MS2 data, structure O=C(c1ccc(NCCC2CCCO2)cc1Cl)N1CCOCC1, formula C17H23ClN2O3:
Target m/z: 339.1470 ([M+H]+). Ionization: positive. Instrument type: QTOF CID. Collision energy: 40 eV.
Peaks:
abundant [>30%]: 252.079 [C13H15ClNO2+] 253.074 [C12H14ClN2O2+] | less abundant [5-30%]: 70.029 [C3H4NO+] 114.055 [C5H8NO2+] 138.995 [C7H4ClO+] 154.006 [C7H5ClNO+] 166.006 [C8H5ClNO+] | low abundance [<5%]: 81.070 [C6H9+] 140.027 [C7H7ClN+]
